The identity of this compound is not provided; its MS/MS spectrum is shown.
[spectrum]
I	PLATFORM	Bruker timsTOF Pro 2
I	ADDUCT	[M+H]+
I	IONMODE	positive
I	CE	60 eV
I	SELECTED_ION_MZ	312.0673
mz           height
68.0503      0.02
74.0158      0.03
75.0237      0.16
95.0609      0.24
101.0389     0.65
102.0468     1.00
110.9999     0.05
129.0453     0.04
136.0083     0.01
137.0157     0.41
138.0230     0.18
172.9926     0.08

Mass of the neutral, [M+H]+ basis: 312.0673 - 1.0073 = 311.0600 Da
10 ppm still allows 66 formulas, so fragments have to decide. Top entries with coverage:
C10H10FN7O2S -0.2 ppm, 100%
C14H15Cl2N3O +2.6 ppm, 100%
C13H9N7OS +3.5 ppm, 100%
Equally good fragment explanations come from C14H15Cl2N3O and C13H9N7OS. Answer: C14H15Cl2N3O, with +2.6 ppm error and RDBE 8.
Explaining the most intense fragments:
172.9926 C8H7Cl2+, loss of C6H9N3O
138.0230 C8H7Cl+, loss of C6H9ClN3O
137.0157 C8H6Cl+, loss of C6H10ClN3O
102.0468 C8H6+, loss of C6H10Cl2N3O
101.0389 C8H5+, loss of C6H11Cl2N3O
95.0609 C5H7N2+, loss of C9H9Cl2NO
75.0237 C6H3+, loss of C8H13Cl2N3O
Bond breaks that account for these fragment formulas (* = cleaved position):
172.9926 *C(C)c1ccc(Cl)cc1Cl
95.0609 *Cc1cnn(C)c1
With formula C14H15Cl2N3O, the structure that explains the spectrum is CC(NC(=O)Cc1cnn(C)c1)c1ccc(Cl)cc1Cl.
